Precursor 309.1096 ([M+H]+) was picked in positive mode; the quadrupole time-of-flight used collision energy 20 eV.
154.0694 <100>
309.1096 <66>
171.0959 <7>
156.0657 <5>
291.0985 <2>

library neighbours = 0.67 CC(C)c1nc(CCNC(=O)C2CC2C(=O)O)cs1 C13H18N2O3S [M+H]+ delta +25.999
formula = C15H20N2OS2
groups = amide; thiophene; thiazole
smiles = CCc1nc(CCNC(=O)CCc2ccsc2)sc1C
name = N-[2-(4-ethyl-5-methyl-1,3-thiazol-2-yl)ethyl]-3-(thiophen-3-yl)propanamide
